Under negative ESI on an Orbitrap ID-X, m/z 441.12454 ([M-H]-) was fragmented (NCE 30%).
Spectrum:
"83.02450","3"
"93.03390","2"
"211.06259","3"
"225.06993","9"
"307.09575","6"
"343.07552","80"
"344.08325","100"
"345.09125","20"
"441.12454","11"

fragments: 345.09125 C17H17N2O4S-, 344.08325 C17H16N2O4S-, 343.07552 C17H15N2O4S-, 225.06993 C10H13N2O2S-, 83.02450 C3H3N2O-
formula: C21H22N4O5S
rdbe: 13
smiles: Cc1nc(COc2ccc(C(=O)Nc3ccc(S(=O)(=O)N(C)C4CC4)cc3)cc2)no1
